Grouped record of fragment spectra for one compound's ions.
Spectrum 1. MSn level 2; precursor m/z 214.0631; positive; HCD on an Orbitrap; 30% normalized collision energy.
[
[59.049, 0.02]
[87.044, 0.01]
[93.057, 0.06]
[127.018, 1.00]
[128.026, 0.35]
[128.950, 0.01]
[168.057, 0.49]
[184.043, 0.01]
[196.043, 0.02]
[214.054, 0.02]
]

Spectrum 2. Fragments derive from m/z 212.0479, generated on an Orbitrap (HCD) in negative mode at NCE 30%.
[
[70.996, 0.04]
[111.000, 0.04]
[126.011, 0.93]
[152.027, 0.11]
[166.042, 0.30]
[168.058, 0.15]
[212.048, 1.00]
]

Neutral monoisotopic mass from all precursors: 213.0558 from 214.0631 as [M+H]+; 213.0552 from 212.0479 as [M-H]-.
formula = C10H12ClNO2
fragments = from the [M+H]+ precursor, 168.057 C9H11ClN+, 128.026 C6H7ClN+, 93.057 C6H7N+
smiles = CC(C)(Nc1ccc(Cl)cc1)C(=O)O
